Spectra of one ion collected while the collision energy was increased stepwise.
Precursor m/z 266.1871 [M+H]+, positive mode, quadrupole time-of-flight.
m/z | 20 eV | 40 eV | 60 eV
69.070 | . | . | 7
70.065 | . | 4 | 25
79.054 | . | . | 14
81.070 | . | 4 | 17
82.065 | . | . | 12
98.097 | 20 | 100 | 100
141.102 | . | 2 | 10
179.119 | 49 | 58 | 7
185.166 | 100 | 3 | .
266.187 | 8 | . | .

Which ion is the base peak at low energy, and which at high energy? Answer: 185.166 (C10H21N2O+) and 98.097 (C6H12N+), respectively.
{"fragments": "185.166 C10H21N2O+, 179.119 C10H15N2O+, 98.097 C6H12N+, 82.065 C5H8N+, 81.070 C6H9+, 79.054 C6H7+, 70.065 C4H8N+", "formula": "C14H23N3O2", "smiles": "C#CCNC(=O)N1CCCCC1CN1CCOCC1"}
